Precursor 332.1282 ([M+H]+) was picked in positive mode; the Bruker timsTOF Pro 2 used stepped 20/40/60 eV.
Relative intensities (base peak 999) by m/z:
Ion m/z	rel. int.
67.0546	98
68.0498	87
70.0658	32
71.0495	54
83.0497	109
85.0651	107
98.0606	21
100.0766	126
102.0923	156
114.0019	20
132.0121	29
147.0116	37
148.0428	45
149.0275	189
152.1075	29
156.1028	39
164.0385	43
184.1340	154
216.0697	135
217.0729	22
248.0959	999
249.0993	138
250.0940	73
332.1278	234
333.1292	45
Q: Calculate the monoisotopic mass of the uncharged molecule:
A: 331.1202
Q: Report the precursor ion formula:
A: C13H22N3O5S+
Q: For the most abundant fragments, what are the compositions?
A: 248.0959 C10H18NO4S+; 216.0697 C9H14NO3S+; 149.0275 C5H9O3S+; 102.0923 C5H12NO+; 100.0766 C5H10NO+; 85.0651 C5H9O+; 83.0497 C5H7O+; 67.0546 C5H7+
Q: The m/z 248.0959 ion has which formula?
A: C10H18NO4S+
Q: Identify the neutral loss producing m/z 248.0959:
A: C3H4N2O
Q: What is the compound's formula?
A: C13H21N3O5S
Q: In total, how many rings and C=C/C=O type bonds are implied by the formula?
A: 5
Q: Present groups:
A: methoxy; sulfonamide; pyrrolidine
Q: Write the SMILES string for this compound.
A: COC1CC(c2nc(C)no2)N(S(=O)(=O)CC2CCCO2)C1
Q: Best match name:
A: 5-[(2R,4S)-4-methoxy-1-[(oxolan-2-yl)methanesulfonyl]pyrrolidin-2-yl]-3-methyl-1,2,4-oxadiazole
